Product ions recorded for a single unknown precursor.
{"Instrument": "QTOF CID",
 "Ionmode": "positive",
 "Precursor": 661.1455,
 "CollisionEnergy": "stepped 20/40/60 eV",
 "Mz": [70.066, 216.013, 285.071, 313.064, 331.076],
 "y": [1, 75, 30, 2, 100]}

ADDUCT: [2M+H]+
NEUTRAL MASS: 330.0686
PRECURSOR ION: C26H31F2N4O10S2+
FRAGMENTS: 285.071 C12H14FN2O3S+
FORMULA: C13H15FN2O5S
RDBE: 7
GROUPS: carboxylic acid; amide; sulfonamide; benzene ring; pyrrolidine; aryl fluoride
SMILES: CNS(=O)(=O)c1cc(C(=O)N2CCCC2C(=O)O)ccc1F
